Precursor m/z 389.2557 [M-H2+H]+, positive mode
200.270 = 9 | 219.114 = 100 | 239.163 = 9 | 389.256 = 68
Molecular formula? C21H34N4O3. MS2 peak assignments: 219.114 C12H15N2O2+. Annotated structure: CCC1CN(C(=O)NCc2ccccc2N2CCOCC2)CCN1CCOC. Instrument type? Bruker timsTOF Pro 2. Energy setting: 20 eV. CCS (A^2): 185.6.
